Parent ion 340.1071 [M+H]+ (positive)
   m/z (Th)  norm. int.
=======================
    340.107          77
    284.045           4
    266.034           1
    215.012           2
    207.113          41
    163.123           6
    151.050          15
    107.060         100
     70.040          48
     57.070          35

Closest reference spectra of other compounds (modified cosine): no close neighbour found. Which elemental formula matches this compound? C13H17N5O4S. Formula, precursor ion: C13H18N5O4S+. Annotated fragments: 284.045 C9H10N5O4S+, 70.040 C2H4N3+, 57.070 C4H9+. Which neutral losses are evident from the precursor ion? C4H8 (butene) to 284.045. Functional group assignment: sulfonamide, carbamate, benzene ring. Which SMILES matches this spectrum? CCCCOC(=O)Nc1ccc(S(=O)(=O)Nn2cnnc2)cc1. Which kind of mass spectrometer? Orbitrap ID-X. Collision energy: NCE 20.
